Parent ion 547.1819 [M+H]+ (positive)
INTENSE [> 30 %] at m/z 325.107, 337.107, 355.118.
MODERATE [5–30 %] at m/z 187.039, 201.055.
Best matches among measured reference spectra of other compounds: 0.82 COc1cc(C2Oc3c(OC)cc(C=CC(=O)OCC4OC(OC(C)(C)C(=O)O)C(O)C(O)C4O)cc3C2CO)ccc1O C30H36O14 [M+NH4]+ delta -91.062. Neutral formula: C27H30O12. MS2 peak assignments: 355.118 C20H19O6+; 337.107 C20H17O5+; 325.107 C19H17O5+; 201.055 C12H9O3+; 187.039 C11H7O3+. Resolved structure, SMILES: COc1cc(C2Oc3c(OC)cc(C=CC(=O)OC4CC(O)(C(=O)O)CC(O)C4O)cc3C2CO)ccc1O. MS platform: Orbitrap ID-X. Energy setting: NCE 15.
